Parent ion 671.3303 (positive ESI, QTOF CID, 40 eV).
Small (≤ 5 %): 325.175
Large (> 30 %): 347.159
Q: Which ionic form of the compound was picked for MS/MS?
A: [2M+Na]+
Q: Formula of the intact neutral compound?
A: C17H20N6O
Q: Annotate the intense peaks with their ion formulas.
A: 347.159 C17H20N6NaO+
Q: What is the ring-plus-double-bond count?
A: 11
